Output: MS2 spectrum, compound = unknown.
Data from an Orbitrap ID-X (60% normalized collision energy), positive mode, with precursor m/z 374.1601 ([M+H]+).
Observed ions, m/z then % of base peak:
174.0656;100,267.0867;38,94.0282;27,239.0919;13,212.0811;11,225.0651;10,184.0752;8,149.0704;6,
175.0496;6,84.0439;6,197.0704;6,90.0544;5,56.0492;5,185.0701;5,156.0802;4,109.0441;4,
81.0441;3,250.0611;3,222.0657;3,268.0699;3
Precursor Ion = C21H20N5O2+
Fragments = 267.0867 C14H11N4O2+, 239.0919 C13H11N4O+, 212.0811 C12H10N3O+
Formula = C21H19N5O2
Groups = amide, aniline nitrogen, benzene ring, pyrimidine
Smiles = Cc1ccc2oc(Nc3ncc(C(=O)Nc4ccccc4C)c(C)n3)nc2c1
